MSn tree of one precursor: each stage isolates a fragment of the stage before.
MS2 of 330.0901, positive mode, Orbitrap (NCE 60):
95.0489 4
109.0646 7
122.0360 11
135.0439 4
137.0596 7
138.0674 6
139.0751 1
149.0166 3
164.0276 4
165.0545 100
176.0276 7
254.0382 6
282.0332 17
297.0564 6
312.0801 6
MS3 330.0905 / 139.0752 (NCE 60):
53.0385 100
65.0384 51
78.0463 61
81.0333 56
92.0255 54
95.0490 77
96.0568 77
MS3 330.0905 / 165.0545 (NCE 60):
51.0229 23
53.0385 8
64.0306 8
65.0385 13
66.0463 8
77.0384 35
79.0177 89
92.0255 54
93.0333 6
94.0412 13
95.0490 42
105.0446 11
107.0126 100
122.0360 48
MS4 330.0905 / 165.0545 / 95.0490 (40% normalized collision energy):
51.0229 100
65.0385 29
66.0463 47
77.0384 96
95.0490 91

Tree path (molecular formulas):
C16H16N3O3S+, minus C8H5N3OS gives C8H11O2+
C16H16N3O3S+, minus C7H7N3S gives C9H9O3+, minus C3H2O2 gives C6H7O+
ADDUCT: [M+H]+
FORMULA: C16H15N3O3S
NAME: 2,4-dimethoxy-N-(5-methyl-2,1,3-benzothiadiazol-4-yl)benzamide
SMILES: COc1ccc(C(=O)Nc2c(C)ccc3nsnc23)c(OC)c1
